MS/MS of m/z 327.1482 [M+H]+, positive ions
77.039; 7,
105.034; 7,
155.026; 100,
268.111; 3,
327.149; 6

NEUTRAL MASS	326.1397
FORMULA	C16H23ClN2O3
FRAGMENTS	268.111 C14H19ClNO2+, 155.026 C8H8ClO+, 105.034 C7H5O+, 77.039 C6H5+
NAME	1-[(3-chloro-4-methoxyphenyl)methyl]-2-(methoxymethyl)-N-methylpyrrolidine-2-carboxamide
SMILES	c1(Cl)cc(CN2CCCC2(COC)C(=O)NC)ccc1OC
INSTRUMENT	Bruker timsTOF Pro 2
COLLISION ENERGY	20/40/60 eV combined
CCS	179.3
